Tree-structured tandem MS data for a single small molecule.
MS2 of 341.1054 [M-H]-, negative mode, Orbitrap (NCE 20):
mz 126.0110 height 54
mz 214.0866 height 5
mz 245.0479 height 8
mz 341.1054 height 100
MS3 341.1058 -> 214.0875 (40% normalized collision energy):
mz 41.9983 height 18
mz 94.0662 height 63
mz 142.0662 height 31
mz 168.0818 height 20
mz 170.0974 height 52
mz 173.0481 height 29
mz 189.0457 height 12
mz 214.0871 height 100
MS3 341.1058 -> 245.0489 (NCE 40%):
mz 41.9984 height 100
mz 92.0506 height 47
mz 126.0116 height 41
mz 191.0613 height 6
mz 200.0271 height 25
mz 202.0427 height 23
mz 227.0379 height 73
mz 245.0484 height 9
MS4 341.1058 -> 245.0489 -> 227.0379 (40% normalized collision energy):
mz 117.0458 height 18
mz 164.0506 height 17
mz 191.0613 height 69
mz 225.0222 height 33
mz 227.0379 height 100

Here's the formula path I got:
C19H18ClN2O2- -(C6H6ClN)-> C13H12NO2-
C19H18ClN2O2- -(C6H8O)-> C13H10ClN2O- -(H2O)-> C13H8ClN2-
Q: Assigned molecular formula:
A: C19H19ClN2O2
Q: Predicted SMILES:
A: c1ccc(NC(=O)C2CCCC2)c(C(=O)Nc2ccc(Cl)cc2)c1
